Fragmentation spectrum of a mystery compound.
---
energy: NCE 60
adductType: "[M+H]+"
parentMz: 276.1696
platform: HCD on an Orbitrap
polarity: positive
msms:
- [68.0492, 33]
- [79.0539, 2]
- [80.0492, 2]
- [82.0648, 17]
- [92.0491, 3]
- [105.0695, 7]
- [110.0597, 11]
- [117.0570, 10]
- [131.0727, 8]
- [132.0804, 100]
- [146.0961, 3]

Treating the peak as [M+H]+ leaves a neutral of 276.1696 - 1.0073 = 275.1623 Da.
Mass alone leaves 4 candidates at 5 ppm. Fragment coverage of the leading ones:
C10H22ClN7 -0.7 ppm, 28%
C8H18FN9O +1.8 ppm, 100%
C15H21N3O2 -3.8 ppm, 100%
Parsimony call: C15H21N3O2 (-3.8 ppm, RDBE 7) beats C8H18FN9O, which covers the fragments equally but needs more heteroatom kinds.
Major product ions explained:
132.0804 C9H10N+, loss of C6H12N2O2
131.0727 C9H9N+, loss of C6H13N2O2
117.0570 C8H7N+, loss of C7H15N2O2
110.0597 C6H8NO+, loss of C9H14N2O
82.0648 C5H8N+, loss of C10H14N2O2
68.0492 C4H6N+, loss of C11H16N2O2
The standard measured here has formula C15H21N3O2 and structure O=C(CC1CNCC1O)NCc1cncc2c1CCC2.
